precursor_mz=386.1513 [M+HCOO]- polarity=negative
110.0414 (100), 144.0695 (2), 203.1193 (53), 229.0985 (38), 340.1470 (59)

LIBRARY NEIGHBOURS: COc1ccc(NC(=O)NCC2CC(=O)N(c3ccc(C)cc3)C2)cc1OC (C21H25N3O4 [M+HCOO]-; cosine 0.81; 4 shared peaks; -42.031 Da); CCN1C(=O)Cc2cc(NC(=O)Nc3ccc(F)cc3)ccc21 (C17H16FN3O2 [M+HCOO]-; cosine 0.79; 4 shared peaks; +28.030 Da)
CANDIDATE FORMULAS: C12H28N3O4PS (-2.1 ppm), C19H20FN3O2 (-2.5 ppm), C14H23N5O3S (+2.7 ppm), C12H20FN9S (-4.5 ppm), C17H19F4N3 (+4.7 ppm); 24 CHNOPSFCl formulas within 5 ppm
FORMULA: C19H20FN3O2
NEUTRAL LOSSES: CH2O2 (formic acid from the adduct) to 340.1470
SMILES: C(C)C(=O)N1CCc2ccc(NC(=O)Nc3ccccc3F)cc2C1
INSTRUMENT: Orbitrap ID-X
COLLISION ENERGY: 20% (normalized)
